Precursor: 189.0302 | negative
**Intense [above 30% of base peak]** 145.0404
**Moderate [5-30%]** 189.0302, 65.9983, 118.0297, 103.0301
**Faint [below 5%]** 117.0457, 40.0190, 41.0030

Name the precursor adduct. [M-H]-
Composition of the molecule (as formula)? C9H6N2O3
Parent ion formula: C9H5N2O3-
Fragment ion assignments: 145.0404 C8H5N2O-
What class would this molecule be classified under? Organoheterocyclic compounds > Diazanaphthalenes
Structure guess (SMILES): O=C(O)c1c[nH]c2ccncc2c1=O
Which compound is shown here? 4-HYDROXY-1,6-NAPHTHYRIDINE-3-CARBOXYLIC ACID
Instrument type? Orbitrap ID-X, MSn scans merged into one pseudo-MS2
Which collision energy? NCE 20/30/40/60 merged
